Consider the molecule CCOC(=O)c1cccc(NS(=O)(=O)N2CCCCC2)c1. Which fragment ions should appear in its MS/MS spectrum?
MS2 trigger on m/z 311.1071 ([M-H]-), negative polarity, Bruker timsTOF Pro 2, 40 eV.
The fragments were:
big peaks (> 30 %): 163.0640 [C9H9NO2-]
mid-size peaks (5–30 %): 134.0245 [C7H4NO2-] / 162.0557 [C9H8NO2-] / 311.1061 [C14H19N2O4S-]
small peaks (≤ 5 %): 90.0356 [C6H4N-] / 135.0320 [C7H5NO2-] / 227.0257
Ion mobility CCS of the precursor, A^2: 175.0
